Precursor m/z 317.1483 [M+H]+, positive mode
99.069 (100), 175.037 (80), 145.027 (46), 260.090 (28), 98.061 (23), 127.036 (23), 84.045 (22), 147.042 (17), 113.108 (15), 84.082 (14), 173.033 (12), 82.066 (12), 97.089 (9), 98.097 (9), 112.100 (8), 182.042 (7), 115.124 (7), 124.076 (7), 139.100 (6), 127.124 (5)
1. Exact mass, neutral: 316.1399
2. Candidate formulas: C16H23F2O2P (+2.1 ppm), C15H19F3N2O2 (+3.7 ppm), C9H22ClFN6O3 (-5.0 ppm), C12H20N4O6 (+8.7 ppm); 44 CHNOPSFCl formulas within 10 ppm
3. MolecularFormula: C15H19F3N2O2
4. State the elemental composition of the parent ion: C15H20F3N2O2+
5. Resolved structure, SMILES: C1(C)CN(C(=O)COc2ccc(C(F)(F)F)cc2)CC(C)N1
6. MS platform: Bruker timsTOF Pro 2
7. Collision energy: 40 eV
